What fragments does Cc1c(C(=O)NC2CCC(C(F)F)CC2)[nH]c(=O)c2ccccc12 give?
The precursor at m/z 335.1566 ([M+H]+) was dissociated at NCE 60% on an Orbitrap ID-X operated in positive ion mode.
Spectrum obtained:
103.0539 [11], 130.0286 [11], 130.0650 [36] = C9H8N+, 131.0490 [15], 158.0600 [100] = C10H8NO+, 176.0708 [18], 185.0709 [3] = C11H9N2O+
